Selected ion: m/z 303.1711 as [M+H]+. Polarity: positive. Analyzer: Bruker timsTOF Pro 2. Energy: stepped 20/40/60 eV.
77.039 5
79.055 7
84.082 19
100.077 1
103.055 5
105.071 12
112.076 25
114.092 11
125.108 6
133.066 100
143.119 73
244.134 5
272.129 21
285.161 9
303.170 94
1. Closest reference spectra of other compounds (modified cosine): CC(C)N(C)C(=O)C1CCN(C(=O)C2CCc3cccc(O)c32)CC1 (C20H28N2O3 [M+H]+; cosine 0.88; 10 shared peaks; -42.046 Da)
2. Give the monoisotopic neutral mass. 302.1630
3. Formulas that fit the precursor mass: C8H24FN6O3P (+2.2 ppm), C17H22N2O3 (+2.6 ppm), C12H22F4N2O2 (+6.9 ppm); 21 CHNOPSFCl formulas within 10 ppm
4. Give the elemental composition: C17H22N2O3
5. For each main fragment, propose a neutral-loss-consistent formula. 272.129 C16H18NO3+, 143.119 C7H15N2O+, 133.066 C9H9O+, 112.076 C6H10NO+, 84.082 C5H10N+
6. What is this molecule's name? 1-[2-(2,3-dihydro-1-benzofuran-5-yl)acetyl]-N-methylpiperidine-3-carboxamide
7. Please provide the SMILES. CNC(=O)C1CCCN(C(=O)Cc2ccc3c(c2)CCO3)C1
